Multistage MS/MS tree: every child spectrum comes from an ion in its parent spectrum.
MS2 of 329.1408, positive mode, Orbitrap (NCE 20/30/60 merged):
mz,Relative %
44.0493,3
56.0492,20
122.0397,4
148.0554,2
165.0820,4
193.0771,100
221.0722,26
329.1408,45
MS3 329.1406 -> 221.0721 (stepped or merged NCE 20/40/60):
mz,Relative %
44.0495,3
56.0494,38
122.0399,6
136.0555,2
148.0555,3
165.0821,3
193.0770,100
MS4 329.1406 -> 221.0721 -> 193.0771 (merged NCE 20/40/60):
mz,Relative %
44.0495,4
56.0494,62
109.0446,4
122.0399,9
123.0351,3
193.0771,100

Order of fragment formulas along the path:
C17H18FN4O2+ -(C6H8N2)-> C11H10FN2O2+ -(CO)-> C10H10FN2O+
Which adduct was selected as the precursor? [M+H]+
Formula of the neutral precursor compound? C17H17FN4O2
Output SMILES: O=C(CN1CCN(c2ccc(F)cc2)C1=O)NCc1ccccn1
